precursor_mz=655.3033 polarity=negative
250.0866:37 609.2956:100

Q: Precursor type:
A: [M+HCOO]-
Q: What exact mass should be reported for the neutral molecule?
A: 610.3043
Q: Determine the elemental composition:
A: C37H42N2O6
Q: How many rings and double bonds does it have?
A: 18
Q: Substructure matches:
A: phenol; methoxy; tertiary amine; benzene ring
Q: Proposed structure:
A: C1Cc2cc(OC)c(Oc3cc(CC4c5cc(OC)c(OC)cc5CCN4C)ccc3O)cc2C(Cc2ccc(O)cc2)N1C
Q: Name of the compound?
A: Liensinine
Q: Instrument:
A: Orbitrap ID-X
Q: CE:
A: NCE 20/60 merged
